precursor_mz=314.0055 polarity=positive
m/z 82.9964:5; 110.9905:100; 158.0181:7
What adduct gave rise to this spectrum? [M+H]+
Possible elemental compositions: C6H15Cl2FN3O2PS (-0.5 ppm), C7H9Cl2N5O5 (+0.5 ppm), C13H9ClFNO3S (+2.1 ppm), C13H3F4NO4 (-5.1 ppm), C8H7ClF3N5OS (-9.5 ppm); 76 CHNOPSFCl formulas within 10 ppm
Elemental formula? C13H9ClFNO3S
Give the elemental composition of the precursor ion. C13H10ClFNO3S+
What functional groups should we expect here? carboxylic acid; amide; benzene ring; thiophene; aryl fluoride; aryl chloride
Compound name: 2-(4-chloro-3-fluorophenyl)-2-[(thiophen-2-yl)formamido]acetic acid
Write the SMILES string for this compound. O=C(NC(C(=O)O)c1ccc(Cl)c(F)c1)c1cccs1
Instrument: Bruker timsTOF Pro 2
Which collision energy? 20/40/60 eV combined
Collision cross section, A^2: 232.7
